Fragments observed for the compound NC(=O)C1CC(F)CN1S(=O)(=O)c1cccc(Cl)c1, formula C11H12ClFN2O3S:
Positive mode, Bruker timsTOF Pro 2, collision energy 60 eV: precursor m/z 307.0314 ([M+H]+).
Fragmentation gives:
mz,intensity
74.016,7
75.023,22
84.985,2
111.000,100
139.006,6
Collision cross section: 162.1
